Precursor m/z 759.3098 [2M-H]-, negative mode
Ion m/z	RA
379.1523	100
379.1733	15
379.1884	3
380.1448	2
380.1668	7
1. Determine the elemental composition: C19H20N6O3
2. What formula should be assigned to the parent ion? C38H39N12O6-
3. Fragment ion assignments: 379.1523 C19H19N6O3-
4. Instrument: Bruker timsTOF Pro 2
5. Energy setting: 20 eV
6. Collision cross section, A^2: 287.7
